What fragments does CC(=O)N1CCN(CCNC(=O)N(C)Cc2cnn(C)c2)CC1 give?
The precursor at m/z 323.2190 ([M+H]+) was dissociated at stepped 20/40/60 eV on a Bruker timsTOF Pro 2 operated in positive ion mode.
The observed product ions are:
(95.061,100) C5H7N2+; (112.076,5) C6H10NO+; (113.071,14) C5H9N2O+; (126.103,23) C6H12N3+; (155.082,9) C7H11N2O2+; (156.114,22) C7H14N3O+; (195.124,10) C9H15N4O+; (198.124,55) C9H16N3O2+; (323.219,8) C15H27N6O2+
